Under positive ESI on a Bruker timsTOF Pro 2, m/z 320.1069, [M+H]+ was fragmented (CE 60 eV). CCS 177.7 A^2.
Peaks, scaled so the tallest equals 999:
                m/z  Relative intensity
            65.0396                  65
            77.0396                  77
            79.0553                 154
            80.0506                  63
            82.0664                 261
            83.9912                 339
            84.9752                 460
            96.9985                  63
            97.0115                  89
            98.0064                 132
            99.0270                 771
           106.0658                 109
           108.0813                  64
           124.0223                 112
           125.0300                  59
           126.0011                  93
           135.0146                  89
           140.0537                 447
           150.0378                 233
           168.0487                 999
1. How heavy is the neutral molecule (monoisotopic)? 319.0991
2. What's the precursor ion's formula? C15H18N3O3S+
3. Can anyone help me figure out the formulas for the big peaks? 168.0487 C8H10NOS+, 150.0378 C8H8NS+, 140.0537 C7H10NS+, 83.9912 C3H2NS+, 79.0553 C6H7+
4. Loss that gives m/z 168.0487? C7H8N2O2
5. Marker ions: 77.0396 = phenyl
6. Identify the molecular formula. C15H17N3O3S
7. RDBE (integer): 9
8. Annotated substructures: amide, nitro, benzene ring, thiazole
9. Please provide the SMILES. CC(C)Cc1nc(C(=O)N(C)c2ccc([N+](=O)[O-])cc2)cs1
